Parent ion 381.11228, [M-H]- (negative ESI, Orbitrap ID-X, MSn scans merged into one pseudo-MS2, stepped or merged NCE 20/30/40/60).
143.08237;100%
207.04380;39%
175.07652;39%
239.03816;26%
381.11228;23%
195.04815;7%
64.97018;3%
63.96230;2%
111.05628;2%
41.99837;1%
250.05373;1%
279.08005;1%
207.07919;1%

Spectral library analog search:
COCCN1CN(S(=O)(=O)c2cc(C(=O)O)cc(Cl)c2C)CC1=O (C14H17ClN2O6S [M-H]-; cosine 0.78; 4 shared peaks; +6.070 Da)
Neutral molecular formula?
C17H22N2O6S
Can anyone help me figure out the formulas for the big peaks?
207.04380 C6H11N2O4S-, 175.07652 C11H11O2-, 143.08237 C6H11N2O2-
Present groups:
carboxylic acid, lactam, methoxy, sulfonamide, benzene ring
Tentative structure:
c1(S(=O)(=O)N2CC(=O)N(CCOC)C2)cc(C(=O)O)cc2c1CCCC2
